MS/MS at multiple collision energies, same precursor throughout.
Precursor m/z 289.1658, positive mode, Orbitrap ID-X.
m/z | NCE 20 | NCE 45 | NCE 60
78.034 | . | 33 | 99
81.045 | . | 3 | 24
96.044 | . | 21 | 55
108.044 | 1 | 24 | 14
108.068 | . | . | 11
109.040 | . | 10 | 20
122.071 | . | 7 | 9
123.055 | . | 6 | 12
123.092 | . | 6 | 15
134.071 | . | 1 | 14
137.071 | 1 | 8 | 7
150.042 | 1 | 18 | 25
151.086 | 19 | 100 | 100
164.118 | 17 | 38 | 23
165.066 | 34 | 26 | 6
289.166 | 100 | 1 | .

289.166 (C15H21N4O2+) rules the low-energy spectrum, and 151.086 (C8H11N2O+) rules the high-energy one.
Ion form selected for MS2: [M+H]+. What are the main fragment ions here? 165.066 C8H9N2O2+; 164.118 C9H14N3+; 151.086 C8H11N2O+; 150.042 C7H6N2O2+; 134.071 C7H8N3+; 123.092 C7H11N2+; 123.055 C6H7N2O+; 109.040 C5H5N2O+. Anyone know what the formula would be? C15H20N4O2. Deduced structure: COc1cccnc1N(C)C(=O)c1cc(C(C)C)nn1C.
